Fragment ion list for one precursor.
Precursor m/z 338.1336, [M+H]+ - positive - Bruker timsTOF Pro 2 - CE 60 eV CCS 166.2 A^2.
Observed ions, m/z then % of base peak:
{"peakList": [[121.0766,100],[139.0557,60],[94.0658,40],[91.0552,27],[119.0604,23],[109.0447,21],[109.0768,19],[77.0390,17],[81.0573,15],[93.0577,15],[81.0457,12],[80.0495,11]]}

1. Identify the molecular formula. C16H20FN3O2S
2. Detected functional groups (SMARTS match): secondary amine, benzene ring, pyrazole, aryl fluoride
3. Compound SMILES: CC(NC1CCc2[nH]ncc2C1)c1ccc(S(C)(=O)=O)c(F)c1
